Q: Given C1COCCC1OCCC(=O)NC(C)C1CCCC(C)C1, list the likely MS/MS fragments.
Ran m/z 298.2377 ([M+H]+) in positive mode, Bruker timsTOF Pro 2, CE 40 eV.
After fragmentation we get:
high (>30%)	72.0448, 83.0858, 90.0552, 102.0556
mid (5-30%)	67.0546, 69.0708, 73.0293, 84.0450, 85.0654, 125.1334, 196.1710, 214.1800, 226.1797
